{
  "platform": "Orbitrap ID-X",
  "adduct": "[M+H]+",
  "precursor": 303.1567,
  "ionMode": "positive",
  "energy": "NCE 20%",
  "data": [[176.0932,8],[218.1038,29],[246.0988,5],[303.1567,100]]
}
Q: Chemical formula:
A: C14H18N6O2
Q: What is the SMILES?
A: Cn1ncc2c(N3CCOC(C(=O)NC4CC4)C3)ncnc21
